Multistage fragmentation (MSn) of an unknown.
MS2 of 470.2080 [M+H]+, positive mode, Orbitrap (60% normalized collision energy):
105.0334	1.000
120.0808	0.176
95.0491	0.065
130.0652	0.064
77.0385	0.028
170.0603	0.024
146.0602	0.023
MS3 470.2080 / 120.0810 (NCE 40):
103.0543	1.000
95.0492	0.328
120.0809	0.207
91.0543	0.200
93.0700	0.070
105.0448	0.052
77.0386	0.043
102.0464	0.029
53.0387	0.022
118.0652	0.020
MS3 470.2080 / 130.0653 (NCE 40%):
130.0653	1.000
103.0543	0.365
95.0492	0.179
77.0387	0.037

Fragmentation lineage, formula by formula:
C28H28N3O4+, minus C20H18N2O4 gives C8H10N+
C28H28N3O4+, minus C19H20N2O4 gives C9H8N+
What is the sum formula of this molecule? C28H27N3O4
What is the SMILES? COC(=O)C(Cc1ccccc1)NC(=O)C(Cc1c[nH]c2ccccc12)NC(=O)c1ccccc1
